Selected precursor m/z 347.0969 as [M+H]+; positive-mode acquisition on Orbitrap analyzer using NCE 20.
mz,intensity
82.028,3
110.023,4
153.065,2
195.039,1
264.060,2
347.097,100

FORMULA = C16H15FN4O2S
FRAGMENTS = 110.023 C5H4NO2+
SMILES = c1(N2CCN(C(=O)c3cc(C)on3)CC2)nc2ccc(F)cc2s1
